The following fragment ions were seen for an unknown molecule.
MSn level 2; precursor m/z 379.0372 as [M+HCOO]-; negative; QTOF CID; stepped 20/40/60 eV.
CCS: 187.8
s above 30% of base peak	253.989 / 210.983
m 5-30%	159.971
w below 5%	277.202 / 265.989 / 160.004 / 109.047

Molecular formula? C15H12Cl2N4O. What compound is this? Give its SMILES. O=C(NCc1ccc[nH]1)c1cn(-c2ccc(Cl)c(Cl)c2)cn1.
